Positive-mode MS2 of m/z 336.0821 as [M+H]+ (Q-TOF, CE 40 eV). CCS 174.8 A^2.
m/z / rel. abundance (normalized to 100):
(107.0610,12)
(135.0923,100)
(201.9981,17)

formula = C14H18BrN5
smiles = Cc1nc(C)c(Br)c(NCc2cnn3c2CCCC3)n1
name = 5-bromo-2,6-dimethyl-N-({4H,5H,6H,7H-pyrazolo[1,5-a]pyridin-3-yl}methyl)pyrimidin-4-amine
